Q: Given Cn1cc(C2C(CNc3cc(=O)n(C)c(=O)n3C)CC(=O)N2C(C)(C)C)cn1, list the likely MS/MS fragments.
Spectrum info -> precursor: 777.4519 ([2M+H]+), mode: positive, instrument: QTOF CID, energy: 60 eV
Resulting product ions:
333.1670:6% <C15H21N6O3+> | 251.1140:31% <C11H15N4O3+> | 245.1032:17% <C12H13N4O2+> | 234.1612:13% <C13H20N3O+> | 222.1622:6% <C12H20N3O+> | 178.0979:100% <C9H12N3O+> | 168.0770:14% <C7H10N3O2+> | 166.0966:9% <C8H12N3O+>
CCS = 268.7
